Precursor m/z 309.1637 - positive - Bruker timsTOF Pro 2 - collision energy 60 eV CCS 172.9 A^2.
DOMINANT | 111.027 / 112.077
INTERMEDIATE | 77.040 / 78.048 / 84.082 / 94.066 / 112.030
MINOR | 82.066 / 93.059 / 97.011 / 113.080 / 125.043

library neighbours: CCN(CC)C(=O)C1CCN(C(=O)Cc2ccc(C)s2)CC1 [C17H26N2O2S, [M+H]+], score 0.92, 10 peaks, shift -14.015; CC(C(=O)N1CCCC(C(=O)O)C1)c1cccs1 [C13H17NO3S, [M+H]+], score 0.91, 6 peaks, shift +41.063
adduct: [M+H]+
candidate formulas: C16H24N2O2S (+1.9 ppm), C13H23ClF2N4 (-4.9 ppm), C13H22F2N2O4 (+5.4 ppm), C17H25O3P (+7.4 ppm); 28 CHNOPSFCl formulas within 10 ppm
formula: C16H24N2O2S
precursor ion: C16H25N2O2S+
fragments: 112.077 C6H10NO+, 111.027 C6H7S+, 94.066 C6H8N+, 84.082 C5H10N+, 78.048 C6H6+, 77.040 C6H5+
smiles: N1(C(=O)CCc2ccc(C)s2)CCC(C(=O)N(C)C)CC1
